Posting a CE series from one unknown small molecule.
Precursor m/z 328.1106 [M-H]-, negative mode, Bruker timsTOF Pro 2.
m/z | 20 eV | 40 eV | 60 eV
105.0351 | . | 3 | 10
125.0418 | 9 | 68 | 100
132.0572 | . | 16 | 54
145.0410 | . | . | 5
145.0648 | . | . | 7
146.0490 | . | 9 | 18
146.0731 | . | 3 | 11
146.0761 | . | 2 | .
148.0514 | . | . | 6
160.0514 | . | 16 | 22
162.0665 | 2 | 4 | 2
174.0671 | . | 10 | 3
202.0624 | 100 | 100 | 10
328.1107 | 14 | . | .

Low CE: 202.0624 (C10H8N3O2-) most intense. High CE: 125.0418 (C7H6FO-) most intense.
formula	C17H16FN3O3
smiles	Fc1ccc(C)cc1OCC(=O)N1CC(=O)Nc2c(C)ccnc21
